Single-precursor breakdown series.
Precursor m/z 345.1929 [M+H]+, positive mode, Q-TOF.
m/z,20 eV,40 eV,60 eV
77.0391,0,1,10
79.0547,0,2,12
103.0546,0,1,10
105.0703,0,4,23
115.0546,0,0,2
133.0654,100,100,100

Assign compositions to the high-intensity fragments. 133.0654 C9H9O+, 105.0703 C8H9+, 79.0547 C6H7+
Best-fit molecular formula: C18H24N4O3
Which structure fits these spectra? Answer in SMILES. C(C)n1c(C2CC(OC)CN2Cc2ccc3c(c2)CCO3)n[nH]c1=O
